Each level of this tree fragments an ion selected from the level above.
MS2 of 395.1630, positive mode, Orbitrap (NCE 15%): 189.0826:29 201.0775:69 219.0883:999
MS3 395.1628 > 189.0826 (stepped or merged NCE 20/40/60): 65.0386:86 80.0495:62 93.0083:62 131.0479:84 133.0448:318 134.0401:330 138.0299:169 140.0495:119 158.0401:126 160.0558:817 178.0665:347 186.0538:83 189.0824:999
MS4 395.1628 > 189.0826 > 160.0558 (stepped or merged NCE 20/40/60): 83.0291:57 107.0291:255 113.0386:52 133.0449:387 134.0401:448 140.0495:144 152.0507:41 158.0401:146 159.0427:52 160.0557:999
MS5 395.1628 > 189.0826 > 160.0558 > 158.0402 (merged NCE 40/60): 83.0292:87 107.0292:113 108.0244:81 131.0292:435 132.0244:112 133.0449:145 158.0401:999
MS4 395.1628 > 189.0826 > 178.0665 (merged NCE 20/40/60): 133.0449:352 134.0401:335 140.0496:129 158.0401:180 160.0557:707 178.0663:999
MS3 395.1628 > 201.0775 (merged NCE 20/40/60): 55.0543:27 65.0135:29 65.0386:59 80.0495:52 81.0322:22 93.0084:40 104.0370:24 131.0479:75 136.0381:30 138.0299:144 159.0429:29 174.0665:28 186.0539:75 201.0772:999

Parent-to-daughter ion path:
C20H20FN6O2+ -(C9H10N4O2)-> C11H10FN2+ -(CH3N)-> C10H7FN+ -(H2)-> C10H5FN+
C20H20FN6O2+ -(C10H11FN2O)-> C10H9N4O+
ADDUCT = [M+H]+
FORMULA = C20H19FN6O2
NAME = Nanatinostat
SMILES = O=C(NO)c1cnc(N2CC3C(C2)C3NCc2ccc3cc(F)ccc3n2)nc1
